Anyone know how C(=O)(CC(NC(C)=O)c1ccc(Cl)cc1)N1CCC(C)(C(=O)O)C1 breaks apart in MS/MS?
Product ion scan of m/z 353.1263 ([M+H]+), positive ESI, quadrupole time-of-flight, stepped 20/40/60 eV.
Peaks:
82.0659 (39) <C5H8N+>
84.0816 (492) <C5H10N+>
85.0656 (36) <C5H9O+>
101.0394 (57) <C8H5+>
102.0470 (99) <C8H6+>
110.0608 (40) <C6H8NO+>
112.0762 (129) <C6H10NO+>
113.0157 (51) <C6H6Cl+>
128.0712 (555) <C6H10NO2+>
130.0869 (773) <C6H12NO2+>
137.0161 (284) <C8H6Cl+>
140.0270 (1000) <C7H7ClN+>
156.0663 (847) <C7H10NO3+>
165.0110 (837) <C9H6ClO+>
172.0973 (89) <C8H14NO3+>
182.0375 (372) <C9H9ClNO+>
224.0484 (356)
252.0791 (31) <C13H15ClNO2+>
294.0899 (285) <C15H17ClNO3+>
353.1273 (447) <C17H22ClN2O4+>
Ion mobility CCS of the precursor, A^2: 183.1
